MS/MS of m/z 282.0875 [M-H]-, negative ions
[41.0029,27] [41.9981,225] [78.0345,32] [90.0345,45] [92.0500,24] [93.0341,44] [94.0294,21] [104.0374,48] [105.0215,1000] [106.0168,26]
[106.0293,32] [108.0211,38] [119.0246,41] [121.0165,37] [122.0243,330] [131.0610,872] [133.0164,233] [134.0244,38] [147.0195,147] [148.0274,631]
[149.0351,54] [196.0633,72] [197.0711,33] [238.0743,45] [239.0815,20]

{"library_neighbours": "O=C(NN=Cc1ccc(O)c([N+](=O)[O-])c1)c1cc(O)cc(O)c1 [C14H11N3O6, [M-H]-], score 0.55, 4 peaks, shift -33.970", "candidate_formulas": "C10H13F4N3O2 (+1.4 ppm), C8H10FN9O2 (+2.2 ppm), C15H13N3O3 (-3.2 ppm); 14 CHNOPSFCl formulas within 5 ppm", "formula": "C15H13N3O3", "smiles": "Cc1ccc(-n2c(-c3ccc(O)cc3O)n[nH]c2=O)cc1", "instrument": "Orbitrap ID-X", "collision_energy": "NCE 60%"}
